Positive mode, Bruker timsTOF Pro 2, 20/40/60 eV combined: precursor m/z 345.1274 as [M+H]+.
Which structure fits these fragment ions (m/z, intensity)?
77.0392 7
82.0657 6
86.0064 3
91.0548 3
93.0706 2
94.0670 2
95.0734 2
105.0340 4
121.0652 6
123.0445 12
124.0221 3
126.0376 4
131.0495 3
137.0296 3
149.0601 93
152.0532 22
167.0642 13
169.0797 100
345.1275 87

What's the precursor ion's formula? C18H21N2O3S+. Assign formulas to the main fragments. 169.0797 C8H13N2S+; 167.0642 C8H11N2S+; 152.0532 C8H10NS+; 149.0601 C9H9O2+; 123.0445 C7H7O2+; 121.0652 C8H9O+; 82.0657 C5H8N+; 77.0392 C6H5+. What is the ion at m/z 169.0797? C8H13N2S+. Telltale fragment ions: 77.0392 = phenyl. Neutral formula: C18H20N2O3S. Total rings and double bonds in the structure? 10. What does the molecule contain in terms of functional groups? amide; benzene ring; piperidine; thiazole. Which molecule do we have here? 2-(2,3-dihydro-1,4-benzodioxin-6-yl)-1-[4-(1,3-thiazol-2-yl)piperidin-1-yl]ethan-1-one. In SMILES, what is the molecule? c1cc(CC(=O)N2CCC(c3nccs3)CC2)cc2c1OCCO2.
